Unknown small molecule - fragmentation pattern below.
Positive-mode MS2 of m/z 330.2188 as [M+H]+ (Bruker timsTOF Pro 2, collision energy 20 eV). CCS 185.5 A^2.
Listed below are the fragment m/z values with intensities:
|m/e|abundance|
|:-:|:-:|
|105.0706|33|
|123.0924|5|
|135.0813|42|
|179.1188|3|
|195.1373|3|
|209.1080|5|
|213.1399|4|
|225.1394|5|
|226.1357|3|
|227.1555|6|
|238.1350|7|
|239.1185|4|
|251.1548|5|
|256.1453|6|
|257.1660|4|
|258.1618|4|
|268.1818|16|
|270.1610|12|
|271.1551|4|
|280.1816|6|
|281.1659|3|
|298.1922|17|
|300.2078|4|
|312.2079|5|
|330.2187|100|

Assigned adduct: [M+H]+. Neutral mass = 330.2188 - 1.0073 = 329.2115 Da.
19 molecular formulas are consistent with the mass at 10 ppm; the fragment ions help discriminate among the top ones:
C10H29FN7O2P +3.3 ppm, 76%
C19H27N3O2 +3.6 ppm, 84%
C12H24FN9O +8.3 ppm, 83%
Candidate C19H27N3O2 preferred (+3.6 ppm, RDBE 8); candidates such as C12H24FN9O achieve the same coverage only with more heteroatom kinds.
Peak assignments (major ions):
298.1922 C18H24N3O+, loss of methanol (CH4O)
280.1816 C18H22N3+, loss of CH6O2
270.1610 C16H20N3O+, loss of C3H8O
268.1818 C17H22N3+, loss of C2H6O2
238.1350 C15H16N3+, loss of C4H12O2
135.0813 C9H11O+, loss of C10H17N3O
105.0706 C8H9+, loss of C11H19N3O2
Which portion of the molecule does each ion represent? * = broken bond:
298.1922 *Cc1cccc(CNC2CCOC2c2ccnn2C(C)C)c1
135.0813 *Cc1cccc(COC)c1
105.0706 *Cc1cccc(C*)c1
Record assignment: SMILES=COCc1cccc(CNC2CCOC2c2ccnn2C(C)C)c1; formula=C19H27N3O2
